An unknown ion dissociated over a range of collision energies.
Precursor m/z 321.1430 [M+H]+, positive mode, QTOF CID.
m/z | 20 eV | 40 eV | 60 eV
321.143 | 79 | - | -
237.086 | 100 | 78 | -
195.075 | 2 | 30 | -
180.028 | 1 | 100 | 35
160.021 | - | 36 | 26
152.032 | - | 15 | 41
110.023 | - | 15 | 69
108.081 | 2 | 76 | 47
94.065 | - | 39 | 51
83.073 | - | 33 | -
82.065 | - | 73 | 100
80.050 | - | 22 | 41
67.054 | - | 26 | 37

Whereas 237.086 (C9H12F3N2O2+) is the most intense fragment under gentle conditions, 82.065 (C5H8N+) prevails under harsh ones.
Propose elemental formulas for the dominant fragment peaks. 237.086 C9H12F3N2O2+; 195.075 C7H10F3N2O+; 180.028 C6H5F3NO2+; 152.032 C5H5F3NO+; 110.023 C5H4NO2+; 108.081 C7H10N+; 94.065 C6H8N+; 83.073 C5H9N+
Formula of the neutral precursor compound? C14H19F3N2O3
Write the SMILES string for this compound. CC1CN(C2CC(=O)N(CC(F)(F)F)C2=O)CC(C2CC2)O1
Name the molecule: 3-(2-cyclopropyl-6-methylmorpholin-4-yl)-1-(2,2,2-trifluoroethyl)pyrrolidine-2,5-dione
